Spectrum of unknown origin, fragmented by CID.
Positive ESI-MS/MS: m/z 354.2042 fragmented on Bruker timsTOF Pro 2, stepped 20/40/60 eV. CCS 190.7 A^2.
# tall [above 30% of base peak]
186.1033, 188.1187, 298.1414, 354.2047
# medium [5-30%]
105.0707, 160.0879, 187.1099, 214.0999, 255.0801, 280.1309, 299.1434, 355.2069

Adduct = [M+H]+
Formula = C18H23N7O
Smiles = c12c(C(=O)Nc3ncnn3C(C)(C)C)cc(C3CC3)nc1n(C)nc2C
Name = N-(1-tert-butyl-1H-1,2,4-triazol-5-yl)-6-cyclopropyl-1,3-dimethyl-1H-pyrazolo[3,4-b]pyridine-4-carboxamide
